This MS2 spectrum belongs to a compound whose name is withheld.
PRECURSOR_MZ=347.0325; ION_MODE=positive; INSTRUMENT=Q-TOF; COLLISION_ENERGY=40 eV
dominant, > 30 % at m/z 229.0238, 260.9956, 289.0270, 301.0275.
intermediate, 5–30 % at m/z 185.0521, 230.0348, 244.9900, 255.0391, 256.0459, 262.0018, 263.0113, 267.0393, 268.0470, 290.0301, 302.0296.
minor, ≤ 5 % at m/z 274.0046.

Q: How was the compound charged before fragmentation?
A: [M+H]+
Q: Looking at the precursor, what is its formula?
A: C16H12FN2O2S2+
Q: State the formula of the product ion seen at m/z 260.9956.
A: C12H6FN2S2+
Q: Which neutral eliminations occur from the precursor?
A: CH2O2 (formic acid (or H2O + CO)) to 301.0275
Q: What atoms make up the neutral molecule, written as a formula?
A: C16H11FN2O2S2
Q: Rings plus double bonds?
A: 12
Q: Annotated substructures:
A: lactone, thioether, benzene ring, thiophene, pyrimidine, aryl fluoride
Q: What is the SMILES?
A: O=C1OCCC1Sc1ncnc2scc(-c3ccc(F)cc3)c12
Q: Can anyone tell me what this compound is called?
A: 3-{[5-(4-fluorophenyl)thieno[2,3-d]pyrimidin-4-yl]sulfanyl}oxolan-2-one
